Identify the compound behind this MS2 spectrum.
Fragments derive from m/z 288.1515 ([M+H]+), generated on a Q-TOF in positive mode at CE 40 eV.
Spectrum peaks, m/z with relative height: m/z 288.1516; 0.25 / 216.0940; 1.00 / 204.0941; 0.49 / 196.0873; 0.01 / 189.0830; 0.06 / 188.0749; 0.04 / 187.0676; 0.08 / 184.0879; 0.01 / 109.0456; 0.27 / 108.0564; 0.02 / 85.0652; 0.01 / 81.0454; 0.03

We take [M+H]+, so the intact neutral weighs 288.1515 - 1.0073 = 287.1442 Da.
Of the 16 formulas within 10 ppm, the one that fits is C16H18FN3O (+2.9 ppm, RDBE 9).
Main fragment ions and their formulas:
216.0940 C12H11FN3+, loss of C4H8O
204.0941 C11H11FN3+, loss of C5H8O
189.0830 C11H10FN2+, loss of C5H9NO
188.0749 C11H9FN2+, loss of C5H10NO
187.0676 C11H8FN2+, loss of C5H11NO
109.0456 C7H6F+, loss of C9H13N3O; fluorobenzyl
We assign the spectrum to 2-(1-{2-[(4-fluorophenyl)methyl]pyrimidin-4-yl}azetidin-3-yl)ethan-1-ol, formula C16H18FN3O, SMILES N1(c2ccnc(Cc3ccc(F)cc3)n2)CC(CCO)C1.
